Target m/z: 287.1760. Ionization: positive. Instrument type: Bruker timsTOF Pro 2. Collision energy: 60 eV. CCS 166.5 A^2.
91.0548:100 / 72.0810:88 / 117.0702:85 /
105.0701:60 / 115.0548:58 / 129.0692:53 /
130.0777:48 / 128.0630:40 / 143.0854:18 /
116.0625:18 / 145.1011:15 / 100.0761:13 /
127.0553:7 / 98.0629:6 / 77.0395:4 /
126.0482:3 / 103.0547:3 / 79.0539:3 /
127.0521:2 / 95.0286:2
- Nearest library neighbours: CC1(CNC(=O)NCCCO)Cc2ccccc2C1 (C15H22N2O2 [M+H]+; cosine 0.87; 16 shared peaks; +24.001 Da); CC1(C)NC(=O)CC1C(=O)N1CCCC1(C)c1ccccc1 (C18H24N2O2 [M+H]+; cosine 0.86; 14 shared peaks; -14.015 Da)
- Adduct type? [M+H-NH3]+
- Suggest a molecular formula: C17H25N3O2
- Which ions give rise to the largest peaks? 130.0777 C10H10+, 129.0692 C10H9+, 128.0630 C10H8+, 117.0702 C9H9+, 115.0548 C9H7+, 105.0701 C8H9+, 91.0548 C7H7+, 72.0810 C4H10N+
- Canonical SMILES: C1c2ccccc2CC1(C)CNC(=O)NCC(C)(C)C(N)=O
